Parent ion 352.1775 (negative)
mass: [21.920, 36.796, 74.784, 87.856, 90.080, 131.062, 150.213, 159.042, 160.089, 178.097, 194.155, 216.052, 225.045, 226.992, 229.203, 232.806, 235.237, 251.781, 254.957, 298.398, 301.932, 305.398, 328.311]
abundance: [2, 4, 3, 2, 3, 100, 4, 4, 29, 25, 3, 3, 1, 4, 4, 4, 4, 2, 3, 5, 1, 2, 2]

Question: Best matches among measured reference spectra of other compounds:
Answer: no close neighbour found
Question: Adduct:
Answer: [M-H]-
Question: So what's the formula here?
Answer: C19H23N5O2
Question: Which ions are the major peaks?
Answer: 178.097 C9H12N3O-; 160.089 C9H10N3-; 159.042 C8H5N3O-; 131.062 C8H7N2-
Question: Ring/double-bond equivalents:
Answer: 11
Question: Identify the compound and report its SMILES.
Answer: Cc1ccc2[nH]c(CNC(=O)C3CCCOC3c3ccnn3C)nc2c1
Question: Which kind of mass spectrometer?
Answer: Bruker timsTOF Pro 2
Question: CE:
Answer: 40 eV
Question: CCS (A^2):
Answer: 198.8
